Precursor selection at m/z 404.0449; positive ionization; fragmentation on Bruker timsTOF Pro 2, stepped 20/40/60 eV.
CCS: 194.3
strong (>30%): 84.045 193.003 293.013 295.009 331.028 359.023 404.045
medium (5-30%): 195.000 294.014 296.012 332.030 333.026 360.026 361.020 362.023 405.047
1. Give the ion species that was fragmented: [M+H]+
2. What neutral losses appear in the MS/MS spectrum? CH3NO (formamide (or NH3 + CO)) to 359.023
3. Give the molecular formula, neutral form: C16H13ClF3N3O2S
4. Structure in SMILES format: O=C1CCC(C(=O)Nc2ncc(Cc3cc(C(F)(F)F)ccc3Cl)s2)N1
